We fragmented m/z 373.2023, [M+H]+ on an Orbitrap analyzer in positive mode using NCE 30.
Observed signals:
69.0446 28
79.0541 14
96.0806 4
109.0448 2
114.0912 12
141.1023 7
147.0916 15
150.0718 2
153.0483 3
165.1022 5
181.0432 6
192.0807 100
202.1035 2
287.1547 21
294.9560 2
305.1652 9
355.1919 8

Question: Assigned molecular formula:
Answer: C23H24N4O
Question: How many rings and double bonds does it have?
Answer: 14
Question: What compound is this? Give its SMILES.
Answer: N#Cc1ccccc1-c1ccc(CNC2CC(Cn3cccn3)CC2O)cc1
